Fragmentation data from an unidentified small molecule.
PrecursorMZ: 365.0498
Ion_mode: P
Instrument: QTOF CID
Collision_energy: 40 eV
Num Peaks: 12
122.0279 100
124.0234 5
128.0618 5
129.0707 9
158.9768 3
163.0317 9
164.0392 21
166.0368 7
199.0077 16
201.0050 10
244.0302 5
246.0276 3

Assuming [M+H]+, what neutral mass results? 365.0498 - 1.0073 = 364.0425 Da.
A 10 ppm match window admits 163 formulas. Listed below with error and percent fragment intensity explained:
C8H13ClF3N6O3P -0.6 ppm, 99%
C9H11F2N8O2PS -1.7 ppm, 100%
C11H9N8O5P -2.3 ppm, 98%
C14H18Cl2N2O3S +2.8 ppm, 99%
Candidates C14H18Cl2N2O3S and C9H11F2N8O2PS share identical fragment coverage; final call C14H18Cl2N2O3S (+2.8 ppm, RDBE 6).
Key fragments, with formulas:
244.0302 C11H12Cl2NO+, loss of C3H7NO2S
199.0077 C10H9Cl2+, loss of C4H10N2O3S
164.0392 C5H10NO3S+, loss of C9H9Cl2N
129.0707 C10H9+, loss of C4H10Cl2N2O3S
122.0279 C3H8NO2S+, loss of C11H11Cl2NO
Everything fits N-{2-[2-(3,4-dichlorophenyl)pyrrolidin-1-yl]-2-oxoethyl}-N-methylmethanesulfonamide, C14H18Cl2N2O3S, SMILES CN(CC(=O)N1CCCC1c1ccc(Cl)c(Cl)c1)S(C)(=O)=O.
